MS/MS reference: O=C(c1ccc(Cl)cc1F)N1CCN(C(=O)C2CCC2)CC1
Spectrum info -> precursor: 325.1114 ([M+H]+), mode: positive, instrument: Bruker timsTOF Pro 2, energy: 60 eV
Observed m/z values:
intense, 30-100% | 128.9909 [C6H3ClF+], 156.9858 [C7H3ClFO+]
moderate, 5-30% | 108.9847
